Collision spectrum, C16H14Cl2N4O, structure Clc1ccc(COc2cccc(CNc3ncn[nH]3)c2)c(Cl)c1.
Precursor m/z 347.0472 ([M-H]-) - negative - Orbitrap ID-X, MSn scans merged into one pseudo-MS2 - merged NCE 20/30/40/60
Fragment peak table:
82.0282 999 "C2H2N4-", 187.0623 854 "C9H7N4O-", 347.0468 668 "C16H13Cl2N4O-", 201.0777 496 "C10H9N4O-", 188.0696 321 "C9H8N4O-", 131.0377 170
132.0455 80 "C8H6NO-", 93.0207 73
